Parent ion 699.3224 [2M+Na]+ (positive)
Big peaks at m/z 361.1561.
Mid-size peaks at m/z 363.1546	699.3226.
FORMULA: C17H26N2O3S
PRECURSOR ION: C34H52N4NaO6S2+
INSTRUMENT: Bruker timsTOF Pro 2
COLLISION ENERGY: 20 eV
CCS: 265.8
